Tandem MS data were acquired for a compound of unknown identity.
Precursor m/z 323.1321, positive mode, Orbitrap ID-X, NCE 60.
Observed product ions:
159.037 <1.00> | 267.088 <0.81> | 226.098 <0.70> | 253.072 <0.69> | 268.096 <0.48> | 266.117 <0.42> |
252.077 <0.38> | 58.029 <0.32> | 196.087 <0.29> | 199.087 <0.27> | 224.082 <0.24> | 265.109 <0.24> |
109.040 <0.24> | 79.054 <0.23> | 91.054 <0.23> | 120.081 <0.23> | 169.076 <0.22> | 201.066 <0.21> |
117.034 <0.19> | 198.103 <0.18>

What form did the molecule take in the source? [M+H]+. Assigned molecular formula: C15H16F2N4O2. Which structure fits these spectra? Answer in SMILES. CNC(=O)c1ccc(C)c(NC(=O)c2cn(C)nc2C(F)F)c1.
